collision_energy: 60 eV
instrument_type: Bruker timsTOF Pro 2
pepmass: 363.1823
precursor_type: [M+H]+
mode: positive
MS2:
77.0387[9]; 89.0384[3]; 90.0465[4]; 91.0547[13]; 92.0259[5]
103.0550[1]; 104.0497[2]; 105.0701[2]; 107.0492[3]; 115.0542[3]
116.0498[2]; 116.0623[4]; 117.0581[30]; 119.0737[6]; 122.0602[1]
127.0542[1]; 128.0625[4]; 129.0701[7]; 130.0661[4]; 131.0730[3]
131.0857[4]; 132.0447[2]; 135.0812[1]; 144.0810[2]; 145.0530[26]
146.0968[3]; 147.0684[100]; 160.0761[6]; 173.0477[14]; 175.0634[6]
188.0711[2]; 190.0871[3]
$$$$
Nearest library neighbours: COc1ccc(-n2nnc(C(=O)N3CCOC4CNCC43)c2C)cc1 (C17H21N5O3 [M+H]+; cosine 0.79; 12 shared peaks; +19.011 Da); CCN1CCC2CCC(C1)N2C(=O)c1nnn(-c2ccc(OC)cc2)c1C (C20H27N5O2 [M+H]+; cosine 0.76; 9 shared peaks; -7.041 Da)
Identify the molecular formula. C21H22N4O2
Proposed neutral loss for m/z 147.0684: C14H16O2
SMILES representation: COc1ccc(-n2nnc(C(=O)N3Cc4ccccc4CC3C)c2C)cc1
